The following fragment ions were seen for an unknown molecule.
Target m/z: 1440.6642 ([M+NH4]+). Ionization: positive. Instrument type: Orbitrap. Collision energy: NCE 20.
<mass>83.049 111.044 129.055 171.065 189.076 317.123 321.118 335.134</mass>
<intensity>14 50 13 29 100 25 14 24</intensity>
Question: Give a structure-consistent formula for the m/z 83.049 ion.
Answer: C5H7O+
Question: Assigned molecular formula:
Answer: C66H102O33
Question: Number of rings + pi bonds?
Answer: 16
Question: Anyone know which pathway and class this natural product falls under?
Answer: Terpenoids; Triterpenoids; Oleanane triterpenoids
Question: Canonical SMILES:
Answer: CC(=O)OC1C(C)OC(OC(=O)C23CCC(C)(C)CC2C2=CCC4C5(C)CCC(OC6OC(C(=O)O)C(O)C(O)C6OC6OC(CO)C(O)C(O)C6O)C(C)(C=O)C5CCC4(C)C2(C)CC3O)C(OC2OC(C)C(OC3OCC(O)C(O)C3O)C(O)C2O)C1OC1OC(CO)C(O)C1O
